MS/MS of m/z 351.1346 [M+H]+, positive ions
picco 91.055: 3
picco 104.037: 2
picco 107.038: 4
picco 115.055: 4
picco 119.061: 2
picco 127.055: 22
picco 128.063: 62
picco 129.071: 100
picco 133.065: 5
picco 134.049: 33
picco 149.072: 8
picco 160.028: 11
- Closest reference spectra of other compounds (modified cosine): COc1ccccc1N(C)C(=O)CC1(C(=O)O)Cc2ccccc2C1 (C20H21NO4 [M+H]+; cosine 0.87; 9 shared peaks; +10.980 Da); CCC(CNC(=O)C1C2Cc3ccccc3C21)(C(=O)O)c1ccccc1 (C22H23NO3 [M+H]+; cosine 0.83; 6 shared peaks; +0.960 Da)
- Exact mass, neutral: 350.1267
- Best-fit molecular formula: C20H18N2O4
- Indicative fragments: 91.055 = benzyl/tropylium
- SMILES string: COc1ccc(C#N)cc1NC(=O)CC1(C(=O)O)Cc2ccccc2C1
- Instrument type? Bruker timsTOF Pro 2
- CE: 60 eV
- Collision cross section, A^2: 186.0
